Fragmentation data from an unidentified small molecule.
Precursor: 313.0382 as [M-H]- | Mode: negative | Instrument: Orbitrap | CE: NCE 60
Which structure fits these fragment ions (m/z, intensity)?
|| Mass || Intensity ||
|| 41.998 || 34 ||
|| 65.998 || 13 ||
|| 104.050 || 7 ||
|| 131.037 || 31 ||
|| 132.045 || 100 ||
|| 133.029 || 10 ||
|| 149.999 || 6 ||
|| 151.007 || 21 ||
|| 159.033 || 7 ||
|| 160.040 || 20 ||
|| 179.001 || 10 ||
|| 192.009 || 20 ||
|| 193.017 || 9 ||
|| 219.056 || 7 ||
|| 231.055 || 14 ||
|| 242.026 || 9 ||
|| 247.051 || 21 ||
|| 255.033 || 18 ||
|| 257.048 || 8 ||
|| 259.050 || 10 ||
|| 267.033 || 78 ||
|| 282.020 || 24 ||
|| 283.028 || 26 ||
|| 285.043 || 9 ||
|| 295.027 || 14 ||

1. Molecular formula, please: C16H11ClN2O3
2. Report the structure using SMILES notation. O=c1[nH]c(Cc2cccc3c2OCO3)nc2cc(Cl)ccc12
